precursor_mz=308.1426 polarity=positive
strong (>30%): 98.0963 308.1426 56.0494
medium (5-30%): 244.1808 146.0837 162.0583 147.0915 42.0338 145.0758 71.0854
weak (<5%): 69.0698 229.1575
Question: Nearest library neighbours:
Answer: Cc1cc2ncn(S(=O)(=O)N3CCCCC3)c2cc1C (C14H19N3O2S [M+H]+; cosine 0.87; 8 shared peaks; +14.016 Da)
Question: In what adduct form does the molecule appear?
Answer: [M+H]+
Question: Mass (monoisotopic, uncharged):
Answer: 307.1354
Question: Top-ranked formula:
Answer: C15H21N3O2S
Question: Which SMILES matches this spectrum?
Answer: Cc1cc2ncn(S(=O)(=O)N3CCC(C)CC3)c2cc1C
Question: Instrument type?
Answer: Orbitrap ID-X
Question: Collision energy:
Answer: NCE 30%
